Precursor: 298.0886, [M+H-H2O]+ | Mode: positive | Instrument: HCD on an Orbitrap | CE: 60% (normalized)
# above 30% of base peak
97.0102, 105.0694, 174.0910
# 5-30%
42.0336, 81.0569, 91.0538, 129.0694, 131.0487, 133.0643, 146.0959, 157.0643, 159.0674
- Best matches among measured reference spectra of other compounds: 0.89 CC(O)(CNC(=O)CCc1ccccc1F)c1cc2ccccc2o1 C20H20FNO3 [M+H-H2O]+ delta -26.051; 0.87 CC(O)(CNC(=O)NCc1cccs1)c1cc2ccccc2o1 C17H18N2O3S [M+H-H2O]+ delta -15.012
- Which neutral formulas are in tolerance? C10H14FN7O2S (+1.6 ppm), C17H17NO3S (-3.3 ppm), C8H16F2N5O4P (+3.5 ppm), C9H15F6NO4 (+4.3 ppm); 27 CHNOPSFCl formulas within 5 ppm
- So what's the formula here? C17H17NO3S
- Can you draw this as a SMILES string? c1cscc1CC(=O)NCC(C)(O)c1cc2ccccc2o1
